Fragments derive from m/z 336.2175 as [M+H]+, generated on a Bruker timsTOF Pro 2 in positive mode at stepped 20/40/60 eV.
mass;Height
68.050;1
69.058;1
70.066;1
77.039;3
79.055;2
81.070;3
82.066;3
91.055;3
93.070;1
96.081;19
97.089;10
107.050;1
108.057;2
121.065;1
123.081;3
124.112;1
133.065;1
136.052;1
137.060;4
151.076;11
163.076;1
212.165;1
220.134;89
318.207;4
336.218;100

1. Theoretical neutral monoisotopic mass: 335.2097
2. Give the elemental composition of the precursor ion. C19H30NO4+
3. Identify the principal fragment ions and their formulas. 220.134 C13H18NO2+, 151.076 C9H11O2+, 96.081 C6H10N+
4. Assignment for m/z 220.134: C13H18NO2+
5. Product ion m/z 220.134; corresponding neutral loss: C6H12O2
6. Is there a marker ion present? 77.039 = phenyl
7. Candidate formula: C19H29NO4
8. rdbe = 6
9. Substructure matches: alcohol, methoxy, tertiary amine, benzene ring, pyrrolidine
10. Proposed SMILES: COc1cccc(OCCN2CCCC2C2COCCC2(C)O)c1
